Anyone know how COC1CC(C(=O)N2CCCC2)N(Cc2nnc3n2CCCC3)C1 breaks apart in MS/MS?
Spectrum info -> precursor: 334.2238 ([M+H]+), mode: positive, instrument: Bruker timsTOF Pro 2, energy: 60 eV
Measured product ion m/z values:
203.1300 (rel. 24) "C11H15N4+";
136.0875 (rel. 762) "C7H10N3+";
114.0916 (rel. 27) "C6H12NO+";
112.0757 (rel. 22) "C6H10NO+";
93.0569 (rel. 22) "C6H7N+";
84.0808 (rel. 1000) "C5H10N+";
82.0651 (rel. 134) "C5H8N+";
80.0495 (rel. 28) "C5H6N+"
CCS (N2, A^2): 181.4
